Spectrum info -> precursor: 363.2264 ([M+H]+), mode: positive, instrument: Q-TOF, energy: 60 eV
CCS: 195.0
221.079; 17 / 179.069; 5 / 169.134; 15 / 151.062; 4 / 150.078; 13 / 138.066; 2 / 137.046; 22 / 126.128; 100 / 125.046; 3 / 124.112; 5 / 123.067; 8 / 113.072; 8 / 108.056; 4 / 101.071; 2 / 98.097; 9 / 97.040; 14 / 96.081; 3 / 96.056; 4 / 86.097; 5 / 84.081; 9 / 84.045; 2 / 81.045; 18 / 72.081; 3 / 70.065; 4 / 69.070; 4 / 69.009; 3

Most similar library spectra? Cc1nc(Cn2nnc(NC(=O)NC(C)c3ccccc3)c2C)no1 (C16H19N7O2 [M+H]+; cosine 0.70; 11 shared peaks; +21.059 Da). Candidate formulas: C21H31FN2S (-0.2 ppm), C10H28F2N8O4 (-2.9 ppm), C18H32F2N2OS (-3.4 ppm), C16H26N8O2 (+3.5 ppm); 32 CHNOPSFCl formulas within 10 ppm. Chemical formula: C16H26N8O2. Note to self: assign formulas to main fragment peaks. 137.046 C5H5N4O+; 126.128 C8H16N+; 81.045 C4H5N2+. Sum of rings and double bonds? 8. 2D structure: Cc1nc(Cn2nnc(NC(=O)NC(C)CN3CCCCC3)c2C)no1.
